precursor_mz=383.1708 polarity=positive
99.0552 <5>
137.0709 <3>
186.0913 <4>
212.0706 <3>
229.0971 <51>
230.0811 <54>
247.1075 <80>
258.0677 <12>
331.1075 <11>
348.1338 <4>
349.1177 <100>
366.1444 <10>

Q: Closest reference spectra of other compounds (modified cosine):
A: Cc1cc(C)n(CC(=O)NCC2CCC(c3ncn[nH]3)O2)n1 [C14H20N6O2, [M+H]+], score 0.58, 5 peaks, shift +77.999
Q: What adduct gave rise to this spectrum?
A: [M+H]+
Q: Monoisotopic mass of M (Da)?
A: 382.1641
Q: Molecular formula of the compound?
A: C20H22N4O4
Q: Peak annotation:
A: 349.1177 C20H17N2O4+; 247.1075 C13H15N2O3+; 230.0811 C13H12NO3+
Q: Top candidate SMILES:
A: C(CCCC(=O)Nc1ccccc1C(N)=O)C(=O)Nc1ccccc1C(N)=O
Q: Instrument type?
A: Orbitrap ID-X
Q: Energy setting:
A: 20% (normalized)
